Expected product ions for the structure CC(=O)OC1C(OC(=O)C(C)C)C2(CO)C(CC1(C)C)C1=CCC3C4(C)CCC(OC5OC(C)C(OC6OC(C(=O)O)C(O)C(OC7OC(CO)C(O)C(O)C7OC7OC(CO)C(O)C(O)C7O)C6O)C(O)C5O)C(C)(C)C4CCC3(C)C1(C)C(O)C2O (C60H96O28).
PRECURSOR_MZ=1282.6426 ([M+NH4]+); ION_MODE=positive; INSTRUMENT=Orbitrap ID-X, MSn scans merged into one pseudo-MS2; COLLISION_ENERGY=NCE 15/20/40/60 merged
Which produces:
> 30 %: m/z 309.1185 [C12H21O9+], 163.0601 [C6H11O5+], 339.0925 [C12H19O11+], 129.0544 [C6H9O3+], 321.0820 [C12H17O10+], 85.0283 [C4H5O2+], 147.0652 [C6H11O4+], 145.0494 [C6H9O4+], 541.3892 [C34H53O5+], 435.3263, 305.0871 [C12H17O9+], 273.0971, 453.3370, 323.0976 [C12H19O10+]
5–30 %: m/z 111.0439 [C6H7O2+], 159.0289 [C6H7O5+]
